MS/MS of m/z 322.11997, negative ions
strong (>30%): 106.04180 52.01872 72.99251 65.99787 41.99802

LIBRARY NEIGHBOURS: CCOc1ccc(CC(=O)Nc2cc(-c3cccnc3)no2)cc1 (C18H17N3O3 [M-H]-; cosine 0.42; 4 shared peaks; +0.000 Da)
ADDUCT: [M-H]-
CANDIDATE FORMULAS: C18H17N3O3 (+0.8 ppm), C16H22NO4P (-4.3 ppm), C13H26ClN3S2 (+4.9 ppm); 23 CHNOPSFCl formulas within 5 ppm
FORMULA: C18H17N3O3
RDBE: 12
SMILES: COc1ccccc1CCC(=O)Nc1cc(-c2cccnc2)no1
NAME: 3-(2-METHOXYPHENYL)-N-[3-(PYRIDIN-3-YL)-1,2-OXAZOL-5-YL]PROPANAMIDE
INSTRUMENT: Orbitrap ID-X
COLLISION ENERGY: NCE 60%
